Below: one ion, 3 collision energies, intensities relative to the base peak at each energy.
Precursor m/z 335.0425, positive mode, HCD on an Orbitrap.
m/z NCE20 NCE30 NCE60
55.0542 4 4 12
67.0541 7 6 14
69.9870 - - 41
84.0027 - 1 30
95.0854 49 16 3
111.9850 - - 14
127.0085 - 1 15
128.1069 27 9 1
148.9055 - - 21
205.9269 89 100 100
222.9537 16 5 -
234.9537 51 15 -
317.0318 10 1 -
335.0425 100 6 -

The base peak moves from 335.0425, C12H20BrN2O2S+, at the lowest energy to 205.9269, C5H5BrNOS+, at the highest.
- Which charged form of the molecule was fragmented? [M+H]+
- Formula: C12H19BrN2O2S
- Tentative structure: COc1nsc(CNCC(CO)CC2CC2)c1Br
